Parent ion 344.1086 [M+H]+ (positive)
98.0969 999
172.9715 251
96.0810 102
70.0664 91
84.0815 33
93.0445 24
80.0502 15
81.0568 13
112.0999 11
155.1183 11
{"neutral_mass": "343.1008", "formula": "C13H22BrN5O", "fragments": "172.9715 C5H6BrN2+, 98.0969 C6H12N+, 96.0810 C6H10N+, 84.0815 C5H10N+, 70.0664 C4H8N+", "rdbe": "5", "smiles": "C1CC(CN(C)C(=O)NCc2nn(C)cc2Br)N(C)C1", "instrument": "Bruker timsTOF Pro 2", "collision_energy": "60 eV", "ccs": "172.1"}
